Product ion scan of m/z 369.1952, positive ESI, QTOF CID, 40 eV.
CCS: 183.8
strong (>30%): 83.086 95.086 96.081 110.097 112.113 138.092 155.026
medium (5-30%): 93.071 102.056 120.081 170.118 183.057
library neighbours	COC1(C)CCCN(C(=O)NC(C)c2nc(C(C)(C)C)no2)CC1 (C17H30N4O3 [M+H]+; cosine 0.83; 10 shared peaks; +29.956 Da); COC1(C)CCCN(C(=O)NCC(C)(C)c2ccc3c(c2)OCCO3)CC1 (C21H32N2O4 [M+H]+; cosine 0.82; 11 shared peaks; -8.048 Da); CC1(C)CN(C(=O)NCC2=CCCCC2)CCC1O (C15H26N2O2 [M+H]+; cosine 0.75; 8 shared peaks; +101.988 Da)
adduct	[M+H]+
formula	C19H29ClN2O3
fragments	183.057 C10H12ClO+; 155.026 C8H8ClO+; 138.092 C8H12NO+; 112.113 C7H14N+; 110.097 C7H12N+; 96.081 C6H10N+; 95.086 C7H11+; 83.086 C6H11+
rdbe	6
smiles	CCOc1ccc(Cl)cc1CCNC(=O)N1CCCC(C)(OC)CC1
